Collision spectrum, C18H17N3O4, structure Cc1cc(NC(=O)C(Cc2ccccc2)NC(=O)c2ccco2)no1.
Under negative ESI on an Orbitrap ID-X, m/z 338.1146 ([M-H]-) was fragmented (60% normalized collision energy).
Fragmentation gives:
41.0139|88;
41.9979|235;
69.0087|115;
79.0181|142;
82.0164|70;
82.0290|97;
91.0294|22;
94.0289|94;
96.0194|999;
96.0317|149;
97.0272|100;
97.0398|223;
109.0272|26;
119.0240|32;
121.0398|21;
133.0397|33;
148.0266|341;
161.0341|20
